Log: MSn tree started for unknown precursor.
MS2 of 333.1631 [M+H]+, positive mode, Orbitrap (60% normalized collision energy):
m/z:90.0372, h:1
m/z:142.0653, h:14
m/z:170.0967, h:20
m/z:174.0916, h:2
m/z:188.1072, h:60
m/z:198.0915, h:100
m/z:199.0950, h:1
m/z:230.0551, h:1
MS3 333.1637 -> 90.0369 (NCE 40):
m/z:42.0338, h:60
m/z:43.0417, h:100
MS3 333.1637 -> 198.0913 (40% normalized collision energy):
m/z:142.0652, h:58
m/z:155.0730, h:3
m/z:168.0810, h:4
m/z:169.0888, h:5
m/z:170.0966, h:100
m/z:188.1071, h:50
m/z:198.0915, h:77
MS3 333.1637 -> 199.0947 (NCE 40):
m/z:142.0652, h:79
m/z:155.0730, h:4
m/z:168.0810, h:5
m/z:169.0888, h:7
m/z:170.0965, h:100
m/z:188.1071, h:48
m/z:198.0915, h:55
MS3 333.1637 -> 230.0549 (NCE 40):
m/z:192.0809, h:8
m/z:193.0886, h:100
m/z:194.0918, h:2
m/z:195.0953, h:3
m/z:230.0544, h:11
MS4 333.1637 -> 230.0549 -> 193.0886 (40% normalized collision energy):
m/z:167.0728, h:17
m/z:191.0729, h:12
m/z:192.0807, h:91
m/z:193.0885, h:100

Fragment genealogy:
C18H25N2O2S+ -(C15H17NO2)-> C3H8NS+
C18H25N2O2S+ -(C5H13NOS)-> C13H12NO+
1. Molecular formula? C18H24N2O2S
2. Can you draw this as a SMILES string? CSCCC(CO)NC(=O)c1ccc2[nH]c3c(c2c1)CCCC3
3. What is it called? EiM08-40300
